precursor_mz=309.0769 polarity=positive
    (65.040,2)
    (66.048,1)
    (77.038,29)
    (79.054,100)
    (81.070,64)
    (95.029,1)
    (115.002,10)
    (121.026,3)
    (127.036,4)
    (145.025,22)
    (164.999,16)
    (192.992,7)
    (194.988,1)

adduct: [M+H]+
neutral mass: 308.0694
formula: C13H15F3O3S
fragments: 145.025 C7H4F3+, 81.070 C6H9+, 79.054 C6H7+, 77.038 C6H5+
groups: sulfone; benzene ring; trifluoromethyl
smiles: O=S(=O)(CC1CCCCO1)c1cccc(C(F)(F)F)c1
instrument: Bruker timsTOF Pro 2
collision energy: 60 eV
ccs: 163.9
